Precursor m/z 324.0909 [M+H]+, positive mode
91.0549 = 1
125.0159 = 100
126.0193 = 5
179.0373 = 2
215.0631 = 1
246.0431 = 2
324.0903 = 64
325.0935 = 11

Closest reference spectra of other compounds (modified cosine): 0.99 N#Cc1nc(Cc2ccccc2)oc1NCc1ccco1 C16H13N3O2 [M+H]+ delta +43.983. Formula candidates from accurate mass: C11H13F4N5S (+2.6 ppm), C15H17NO5S (+2.7 ppm), C18H14ClN3O (+3.4 ppm), C10H18ClN5O3S (+5.4 ppm), C11H10F5N5O (+9.5 ppm); 63 CHNOPSFCl formulas within 10 ppm. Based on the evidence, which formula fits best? C18H14ClN3O. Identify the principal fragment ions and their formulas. 125.0159 C7H6Cl+. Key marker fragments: 125.0159 = chlorobenzyl. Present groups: nitrile; benzene ring; aryl chloride. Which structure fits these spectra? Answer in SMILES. N#Cc1nc(Cc2ccccc2)oc1NCc1ccccc1Cl. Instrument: Bruker timsTOF Pro 2. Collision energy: 20 eV. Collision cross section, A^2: 179.5.
